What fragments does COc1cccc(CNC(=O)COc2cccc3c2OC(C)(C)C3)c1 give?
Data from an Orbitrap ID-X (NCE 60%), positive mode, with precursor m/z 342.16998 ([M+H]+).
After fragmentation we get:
m/z: 121.06438, h: 100; m/z: 91.05385, h: 27; m/z: 135.08004, h: 6; m/z: 95.04875, h: 5; m/z: 135.04367, h: 4; m/z: 149.05930, h: 3
